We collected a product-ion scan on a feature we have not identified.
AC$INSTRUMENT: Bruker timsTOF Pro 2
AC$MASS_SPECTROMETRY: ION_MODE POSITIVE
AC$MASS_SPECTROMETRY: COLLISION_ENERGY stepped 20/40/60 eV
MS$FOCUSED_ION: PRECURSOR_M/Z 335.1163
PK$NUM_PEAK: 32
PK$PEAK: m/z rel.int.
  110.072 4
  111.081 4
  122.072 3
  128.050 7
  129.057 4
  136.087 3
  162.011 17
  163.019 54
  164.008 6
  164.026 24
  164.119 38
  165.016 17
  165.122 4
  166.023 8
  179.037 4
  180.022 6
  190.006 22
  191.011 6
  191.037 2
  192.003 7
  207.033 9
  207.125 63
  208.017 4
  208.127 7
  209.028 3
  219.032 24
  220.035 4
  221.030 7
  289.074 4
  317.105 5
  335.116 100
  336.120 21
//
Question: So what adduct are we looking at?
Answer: [M+H]+
Question: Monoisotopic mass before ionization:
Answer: 334.1084
Question: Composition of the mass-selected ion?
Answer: C17H20ClN2O3+
Question: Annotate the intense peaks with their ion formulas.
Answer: 219.032 C11H8ClN2O+, 190.006 C10H5ClNO+, 162.011 C9H5ClN+
Question: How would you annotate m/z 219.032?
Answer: C11H8ClN2O+
Question: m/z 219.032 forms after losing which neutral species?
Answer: C6H12O2
Question: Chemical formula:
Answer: C17H19ClN2O3
Question: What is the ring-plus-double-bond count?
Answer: 9
Question: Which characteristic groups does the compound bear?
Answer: amide; alcohol; benzene ring; pyridine; aryl chloride
Question: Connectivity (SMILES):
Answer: O=C(NCCC1(O)CCCOC1)c1ccnc2cc(Cl)ccc12
